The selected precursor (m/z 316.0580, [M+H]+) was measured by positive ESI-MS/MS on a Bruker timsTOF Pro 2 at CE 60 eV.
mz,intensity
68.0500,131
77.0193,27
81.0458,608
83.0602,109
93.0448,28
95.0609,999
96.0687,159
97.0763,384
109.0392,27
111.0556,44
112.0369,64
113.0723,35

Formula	C9H12F3N3O4S
Smiles	Cn1ncc(C)c1S(=O)(=O)NC(CC(F)(F)F)C(=O)O
